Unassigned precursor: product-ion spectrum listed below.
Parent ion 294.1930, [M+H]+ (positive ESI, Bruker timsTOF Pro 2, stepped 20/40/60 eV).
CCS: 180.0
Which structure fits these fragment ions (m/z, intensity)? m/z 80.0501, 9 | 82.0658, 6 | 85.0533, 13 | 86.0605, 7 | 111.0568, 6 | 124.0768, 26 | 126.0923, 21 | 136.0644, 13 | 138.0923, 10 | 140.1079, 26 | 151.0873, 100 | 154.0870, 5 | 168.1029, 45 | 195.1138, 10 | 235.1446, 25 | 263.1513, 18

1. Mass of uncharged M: 293.1852
2. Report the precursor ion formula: C14H24N5O2+
3. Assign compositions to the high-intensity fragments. 168.1029 C9H14NO2+; 140.1079 C8H14NO+; 124.0768 C7H10NO+
4. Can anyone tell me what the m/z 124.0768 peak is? C7H10NO+
5. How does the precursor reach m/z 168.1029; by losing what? C5H10N4
6. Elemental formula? C14H23N5O2
7. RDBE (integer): 6
8. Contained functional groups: amide; secondary amine; morpholine
9. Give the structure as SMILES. CNC(C)c1cn(CC(=O)N2CCOCC2C2CC2)nn1
